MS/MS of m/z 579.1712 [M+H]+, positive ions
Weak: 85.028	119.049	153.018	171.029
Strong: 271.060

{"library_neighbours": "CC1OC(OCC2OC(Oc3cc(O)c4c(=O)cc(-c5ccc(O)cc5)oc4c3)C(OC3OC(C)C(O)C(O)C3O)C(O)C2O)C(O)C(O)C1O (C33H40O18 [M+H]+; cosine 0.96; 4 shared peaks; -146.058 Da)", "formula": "C27H30O14", "diagnostic_ions": "153.018 = flavonoid A-ring RDA ion (1,3A+)", "class": "Phenylpropanoids and polyketides > Flavonoids > Flavonoid glycosides", "np_class": "Shikimates and Phenylpropanoids; Flavonoids", "smiles": "CC1OC(OC2C(Oc3cc(O)c4c(=O)cc(-c5ccc(O)cc5)oc4c3)OC(CO)C(O)C2O)C(O)C(O)C1O", "name": "Rhoifolin", "reported_from": "Vicia faba, Citrus maxima and 17 more", "instrument": "Orbitrap ID-X", "collision_energy": "merged NCE 20/30/60"}
